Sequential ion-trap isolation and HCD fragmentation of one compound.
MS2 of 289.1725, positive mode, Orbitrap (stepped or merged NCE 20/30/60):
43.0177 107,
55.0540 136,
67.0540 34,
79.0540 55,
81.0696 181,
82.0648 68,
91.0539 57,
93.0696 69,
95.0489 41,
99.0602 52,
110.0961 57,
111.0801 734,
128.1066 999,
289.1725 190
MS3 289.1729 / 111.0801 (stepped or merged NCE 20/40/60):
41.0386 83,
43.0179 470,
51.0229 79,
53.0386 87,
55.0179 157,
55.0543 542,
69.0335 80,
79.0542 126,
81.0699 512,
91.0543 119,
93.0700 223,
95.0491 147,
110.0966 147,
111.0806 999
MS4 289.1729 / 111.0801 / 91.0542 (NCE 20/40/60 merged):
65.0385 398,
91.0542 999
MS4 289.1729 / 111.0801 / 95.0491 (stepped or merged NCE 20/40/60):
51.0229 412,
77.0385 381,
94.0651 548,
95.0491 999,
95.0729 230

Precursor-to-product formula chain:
C14H23F2N2O2+, minus C7H12F2N2O gives C7H11O+, minus H4O gives C7H7+
C14H23F2N2O2+, minus C7H12F2N2O gives C7H11O+, minus CH4 gives C6H7O+
{"adduct": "[M+H]+", "formula": "C14H22F2N2O2", "smiles": "N(C(=O)NC1CCC(F)(F)CC1)C1CC12CCOCC2"}
